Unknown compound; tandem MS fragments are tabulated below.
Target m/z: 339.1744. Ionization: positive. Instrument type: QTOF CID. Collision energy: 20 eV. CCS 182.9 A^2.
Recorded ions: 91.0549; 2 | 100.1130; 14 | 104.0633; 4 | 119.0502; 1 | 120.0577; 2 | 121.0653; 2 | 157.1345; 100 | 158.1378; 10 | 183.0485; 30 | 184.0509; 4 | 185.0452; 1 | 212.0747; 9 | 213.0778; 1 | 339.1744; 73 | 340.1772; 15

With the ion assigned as [M+H]+, the free molecule has mass 339.1744 - 1.0073 = 338.1671.
Of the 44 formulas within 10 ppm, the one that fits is C17H26N2O3S (+2.1 ppm, RDBE 6).
Product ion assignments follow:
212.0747 C10H14NO2S+, loss of C7H13NO
183.0485 C9H11O2S+, loss of C8H16N2O
157.1345 C8H17N2O+, loss of C9H10O2S
104.0633 C8H8+, loss of C9H19N2O3S
100.1130 C6H14N+, loss of C11H13NO3S
Bond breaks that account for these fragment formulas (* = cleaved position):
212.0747 *CNC(CS(C)(=O)=O)c1ccccc1
183.0485 *C(CS(C)(=O)=O)c1ccccc1
157.1345 *NCC(=O)N1CCCC(C)C1
104.0633 *CC(*)c1ccccc1
Identified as CC1CCCN(C(=O)CNC(CS(C)(=O)=O)c2ccccc2)C1 (molecular formula C17H26N2O3S).
